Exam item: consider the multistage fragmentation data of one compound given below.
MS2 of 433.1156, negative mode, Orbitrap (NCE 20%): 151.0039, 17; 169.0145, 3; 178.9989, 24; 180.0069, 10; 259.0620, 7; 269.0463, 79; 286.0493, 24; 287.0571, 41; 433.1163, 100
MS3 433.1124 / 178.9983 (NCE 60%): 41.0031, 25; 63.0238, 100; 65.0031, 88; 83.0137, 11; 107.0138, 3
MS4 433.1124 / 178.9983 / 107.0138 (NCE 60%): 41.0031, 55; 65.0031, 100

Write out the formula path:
C21H21O10-, minus C13H18O5 gives C8H3O5-, minus C2O3 gives C6H3O2-
Which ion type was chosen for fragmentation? [M-H]-
What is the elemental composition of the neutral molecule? C21H22O10
State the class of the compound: Flavonoid glycosides
Suggested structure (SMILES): CC1OC(OC2C(=O)c3c(O)cc(O)cc3OC2c2ccc(O)cc2)C(O)C(O)C1O
Known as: Isoengeletin
Known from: Vitis vinifera, Smilax glabra, Smilax china and others
